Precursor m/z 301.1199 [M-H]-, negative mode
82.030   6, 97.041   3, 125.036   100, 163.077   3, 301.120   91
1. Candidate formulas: C11H21F3N2O2S (-1.3 ppm), C16H18N2O4 (+1.7 ppm), C14H23FN2S2 (-4.9 ppm); 41 CHNOPSFCl formulas within 10 ppm
2. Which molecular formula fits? C16H18N2O4
3. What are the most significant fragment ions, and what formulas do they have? 125.036 C5H5N2O2-; 97.041 C4H5N2O-; 82.030 C4H4NO-
4. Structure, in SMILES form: Cc1ccccc1CC(CNC(=O)c1ncoc1C)C(=O)O
5. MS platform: Bruker timsTOF Pro 2
6. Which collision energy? 20/40/60 eV combined
7. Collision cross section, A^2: 176.6
